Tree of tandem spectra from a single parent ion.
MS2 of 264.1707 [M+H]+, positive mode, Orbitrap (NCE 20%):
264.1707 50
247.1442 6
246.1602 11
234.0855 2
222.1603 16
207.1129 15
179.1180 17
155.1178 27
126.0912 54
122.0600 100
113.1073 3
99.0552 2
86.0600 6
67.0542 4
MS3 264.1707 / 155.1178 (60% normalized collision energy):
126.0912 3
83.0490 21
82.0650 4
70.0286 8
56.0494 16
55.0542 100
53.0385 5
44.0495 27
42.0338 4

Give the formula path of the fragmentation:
C14H22N3O2+, minus C6H7NO gives C8H15N2O+
Q: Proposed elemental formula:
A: C14H21N3O2
Q: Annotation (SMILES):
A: CC1(C)CC(=O)NCCN1Cc1ncc(C2CC2)o1
